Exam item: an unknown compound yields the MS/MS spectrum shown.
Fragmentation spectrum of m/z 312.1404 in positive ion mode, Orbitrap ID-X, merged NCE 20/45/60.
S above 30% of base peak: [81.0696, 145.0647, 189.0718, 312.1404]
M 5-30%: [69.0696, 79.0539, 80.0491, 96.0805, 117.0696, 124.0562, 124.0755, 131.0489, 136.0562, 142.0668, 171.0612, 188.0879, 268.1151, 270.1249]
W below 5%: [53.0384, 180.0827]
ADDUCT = [M+H-H2O]+
FORMULA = C17H20BNO5
SMILES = O=C(NC(Cc1coc2ccccc12)B(O)O)C1CC2CCC1O2
